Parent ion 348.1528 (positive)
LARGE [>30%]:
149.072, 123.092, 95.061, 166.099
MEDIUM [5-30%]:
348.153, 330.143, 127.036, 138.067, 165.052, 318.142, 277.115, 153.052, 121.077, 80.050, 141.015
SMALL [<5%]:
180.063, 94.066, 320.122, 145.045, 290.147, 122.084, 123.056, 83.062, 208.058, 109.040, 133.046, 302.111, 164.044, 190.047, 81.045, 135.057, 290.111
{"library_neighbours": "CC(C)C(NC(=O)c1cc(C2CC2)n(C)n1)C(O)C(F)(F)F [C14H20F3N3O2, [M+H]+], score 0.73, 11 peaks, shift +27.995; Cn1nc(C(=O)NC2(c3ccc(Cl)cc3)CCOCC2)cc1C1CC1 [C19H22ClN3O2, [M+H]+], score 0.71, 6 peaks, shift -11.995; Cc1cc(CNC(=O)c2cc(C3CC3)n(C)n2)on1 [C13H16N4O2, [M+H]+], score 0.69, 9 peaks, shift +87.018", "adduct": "[M+H]+", "formula": "C18H19F2N3O2", "precursor_ion": "C18H20F2N3O2+", "fragments": "330.143 C18H18F2N3O+, 318.142 C17H18F2N3O+, 180.063 C10H8F2N+, 165.052 C10H7F2+, 153.052 C9H7F2+, 141.015 C7H3F2O+, 127.036 C7H5F2+, 121.077 C7H9N2+", "smiles": "Cn1nc(C2CC2)cc1C(=O)NC1CCOC1c1ccc(F)c(F)c1", "name": "rac-3-cyclopropyl-N-[(2R,3S)-2-(3,4-difluorophenyl)oxolan-3-yl]-1-methyl-1H-pyrazole-5-carboxamide", "instrument": "Bruker timsTOF Pro 2", "collision_energy": "40 eV", "ccs": "188.7"}
